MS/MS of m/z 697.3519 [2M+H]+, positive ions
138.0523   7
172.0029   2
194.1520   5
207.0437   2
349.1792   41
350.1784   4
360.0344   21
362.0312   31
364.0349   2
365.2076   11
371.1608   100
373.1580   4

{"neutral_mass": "348.1719", "formula": "C15H28N2O5S", "fragments": "349.1792 C15H29N2O5S+", "groups": "carboxylic acid, sulfonamide, pyrrolidine", "smiles": "CC(C)(C)C1OCCCC1CNS(=O)(=O)N1CCCC1C(=O)O", "instrument": "Bruker timsTOF Pro 2", "collision_energy": "20/40/60 eV combined", "ccs": "263.4"}
